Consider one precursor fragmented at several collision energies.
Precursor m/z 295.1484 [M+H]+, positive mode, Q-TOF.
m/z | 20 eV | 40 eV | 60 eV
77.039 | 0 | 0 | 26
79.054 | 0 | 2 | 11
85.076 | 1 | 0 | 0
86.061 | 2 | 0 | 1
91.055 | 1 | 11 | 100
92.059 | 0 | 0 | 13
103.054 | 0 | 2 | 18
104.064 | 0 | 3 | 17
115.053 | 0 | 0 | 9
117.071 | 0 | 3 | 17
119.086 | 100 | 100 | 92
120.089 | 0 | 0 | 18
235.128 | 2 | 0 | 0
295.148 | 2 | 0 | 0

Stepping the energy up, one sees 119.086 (C9H11+) lose its lead to 91.055 (C7H7+).
{"formula": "C15H22N2O2S", "smiles": "CC(=O)NCCNC(=O)CSCc1cc(C)ccc1C"}
